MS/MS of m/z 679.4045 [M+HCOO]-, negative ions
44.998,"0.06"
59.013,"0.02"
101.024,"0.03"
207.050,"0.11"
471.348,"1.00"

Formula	C36H58O9
Diagnostic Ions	59.013 = acetate or sugar cross-ring ion
Class	Lipids and lipid-like molecules / Prenol lipids
Groups	ester, alcohol, glycoside
Smiles	CC1(C)CCC2(C(=O)OC3OC(CO)C(O)C(O)C3O)CCC3(C)C(=CCC4C5(C)CCC(O)C(C)(CO)C5CCC43C)C2C1
Instrument	Orbitrap ID-X
Collision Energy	NCE 30
